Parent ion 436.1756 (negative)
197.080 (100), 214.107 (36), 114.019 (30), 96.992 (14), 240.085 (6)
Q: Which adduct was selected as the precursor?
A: [M-H]-
Q: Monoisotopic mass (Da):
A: 437.1838
Q: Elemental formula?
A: C25H27NO6
Q: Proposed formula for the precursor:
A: C25H26NO6-
Q: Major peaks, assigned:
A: 214.107 C10H16NO4-, 197.080 C10H13O4-, 114.019 C4H4NO3-, 96.992 C4HO3-
Q: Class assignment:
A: Carboxylic acids and derivatives / Amino acids, peptides, and analogues
Q: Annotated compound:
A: Fmoc-Asp(OcHex)-OH
Q: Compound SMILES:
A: O=C(CC(NC(=O)OCC1c2ccccc2-c2ccccc21)C(=O)O)OC1CCCCC1
Q: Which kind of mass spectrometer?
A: Orbitrap ID-X
Q: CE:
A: NCE 20
